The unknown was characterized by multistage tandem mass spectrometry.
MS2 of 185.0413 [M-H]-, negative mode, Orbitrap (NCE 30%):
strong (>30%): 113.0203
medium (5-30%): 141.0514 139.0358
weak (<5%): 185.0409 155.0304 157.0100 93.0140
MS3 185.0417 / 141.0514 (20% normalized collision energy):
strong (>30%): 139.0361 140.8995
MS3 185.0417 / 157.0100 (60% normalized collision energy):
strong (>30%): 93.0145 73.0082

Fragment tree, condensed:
C9H7F2O2-, minus CO2 gives C8H7F2-
C9H7F2O2-, minus C2H4 gives C7H3F2O2-
Formula: C9H8F2O2
Name: 3,4-Difluorohydrocinnamic acid
Smiles: O=C(O)CCc1ccc(F)c(F)c1
